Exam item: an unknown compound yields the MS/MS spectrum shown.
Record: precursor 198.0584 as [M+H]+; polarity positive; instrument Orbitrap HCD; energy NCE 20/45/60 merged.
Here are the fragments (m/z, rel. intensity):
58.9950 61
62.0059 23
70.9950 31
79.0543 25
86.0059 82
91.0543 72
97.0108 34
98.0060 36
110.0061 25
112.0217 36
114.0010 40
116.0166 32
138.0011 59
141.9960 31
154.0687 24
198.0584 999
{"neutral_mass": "197.0510", "precursor_ion": "C9H12NO2S+", "fragments": "138.0011 C6H4NOS+; 114.0010 C4H4NOS+; 86.0059 C3H4NS+", "formula": "C9H11NO2S", "groups": "carboxylic acid, thiazole", "smiles": "c1(C2CCCC2)ncsc1C(=O)O"}
